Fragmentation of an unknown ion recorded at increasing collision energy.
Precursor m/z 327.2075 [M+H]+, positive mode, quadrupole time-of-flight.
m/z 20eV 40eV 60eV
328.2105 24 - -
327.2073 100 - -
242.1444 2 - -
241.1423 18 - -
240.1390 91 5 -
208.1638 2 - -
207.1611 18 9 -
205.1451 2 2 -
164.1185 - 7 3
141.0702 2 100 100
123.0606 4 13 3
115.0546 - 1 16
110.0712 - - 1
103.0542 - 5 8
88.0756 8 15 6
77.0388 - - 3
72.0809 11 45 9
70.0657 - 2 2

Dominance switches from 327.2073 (C20H27N2O2+) to 141.0702 (C11H9+) across the collision energy range.
Fragments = 240.1390 C16H18NO+, 141.0702 C11H9+, 88.0756 C4H10NO+, 72.0809 C4H10N+
Formula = C20H26N2O2
Smiles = C1CN(C(C)(C)CNC(=O)Cc2ccc3ccccc3c2)CCO1
